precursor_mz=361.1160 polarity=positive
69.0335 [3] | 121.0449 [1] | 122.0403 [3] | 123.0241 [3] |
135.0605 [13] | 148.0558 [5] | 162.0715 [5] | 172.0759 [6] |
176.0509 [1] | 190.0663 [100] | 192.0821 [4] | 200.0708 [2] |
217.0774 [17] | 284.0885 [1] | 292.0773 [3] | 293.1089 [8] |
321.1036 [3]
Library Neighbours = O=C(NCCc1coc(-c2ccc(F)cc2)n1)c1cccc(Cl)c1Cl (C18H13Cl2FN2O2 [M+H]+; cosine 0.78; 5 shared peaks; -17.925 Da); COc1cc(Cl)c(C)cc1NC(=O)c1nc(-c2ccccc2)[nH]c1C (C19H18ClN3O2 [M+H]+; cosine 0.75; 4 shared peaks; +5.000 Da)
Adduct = [M+H]+
Formula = C19H15F3N2O2
Fragments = 293.1089 C18H14FN2O+; 217.0774 C12H10FN2O+; 190.0663 C11H9FNO+; 172.0759 C11H10NO+; 162.0715 C10H9FN+
Smiles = c1(-c2nc(CCNC(=O)C(F)(F)c3ccccc3)co2)ccc(F)cc1
Instrument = Orbitrap ID-X
Collision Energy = NCE 30
